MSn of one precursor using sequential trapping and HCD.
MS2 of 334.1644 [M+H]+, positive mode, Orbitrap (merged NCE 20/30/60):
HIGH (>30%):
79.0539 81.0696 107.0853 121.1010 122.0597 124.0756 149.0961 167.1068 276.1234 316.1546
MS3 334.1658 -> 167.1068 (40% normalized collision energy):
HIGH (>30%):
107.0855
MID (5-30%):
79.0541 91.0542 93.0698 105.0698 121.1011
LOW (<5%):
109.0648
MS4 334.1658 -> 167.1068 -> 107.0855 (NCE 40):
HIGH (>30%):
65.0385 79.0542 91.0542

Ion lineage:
C18H24NO5+ -(C8H9NO3)-> C10H15O2+ -(C2H4O2)-> C8H11+
{"formula": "C18H23NO5", "smiles": "COc1ccc(NC(=O)C2CC(=O)OC23CCOC(C)(C)C3)cc1", "name": "N-(4-methoxyphenyl)-7,7-dimethyl-2-oxo-1,8-dioxaspiro[4.5]decane-4-carboxamide"}
